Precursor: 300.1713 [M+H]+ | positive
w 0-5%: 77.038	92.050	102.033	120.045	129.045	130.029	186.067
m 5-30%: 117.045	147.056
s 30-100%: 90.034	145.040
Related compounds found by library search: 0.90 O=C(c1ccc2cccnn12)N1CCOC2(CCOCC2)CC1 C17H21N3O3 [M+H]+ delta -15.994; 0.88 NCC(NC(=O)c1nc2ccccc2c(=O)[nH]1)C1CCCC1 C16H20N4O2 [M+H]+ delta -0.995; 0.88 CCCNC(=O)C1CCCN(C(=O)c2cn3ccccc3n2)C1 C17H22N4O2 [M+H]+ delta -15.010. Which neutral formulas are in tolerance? C14H22FN3O3 (-1.7 ppm), C17H21N3O2 (+2.2 ppm), C11H23F2N3O4 (-5.5 ppm), C12H27FNO4P (-7.2 ppm), C10H26FN5S2 (+8.9 ppm); 22 CHNOPSFCl formulas within 10 ppm. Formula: C17H21N3O2. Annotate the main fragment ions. 186.067 C10H8N3O+; 147.056 C8H7N2O+; 145.040 C8H5N2O+; 130.029 C8H4NO+; 117.045 C7H5N2+. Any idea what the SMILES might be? CN(CC1CCCCC1)C(=O)c1nc2ccccc2c(=O)[nH]1. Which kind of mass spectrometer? Bruker timsTOF Pro 2. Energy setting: 60 eV. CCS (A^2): 173.0.
